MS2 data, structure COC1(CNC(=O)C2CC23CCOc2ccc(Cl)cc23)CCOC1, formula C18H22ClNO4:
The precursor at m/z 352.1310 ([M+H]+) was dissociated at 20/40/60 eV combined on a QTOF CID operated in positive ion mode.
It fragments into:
strong, above 30% of base peak	83.051 [C5H7O+] / 158.073 / 165.011 [C9H6ClO+] / 193.042 [C11H10ClO+] / 221.037 [C12H10ClO2+] / 320.106 [C17H19ClNO3+] / 352.133 [C18H23ClNO4+]
medium, 5-30%	129.071 [C10H9+] / 157.066 [C11H9O+] / 168.058 / 185.060 [C12H9O2+] / 186.068
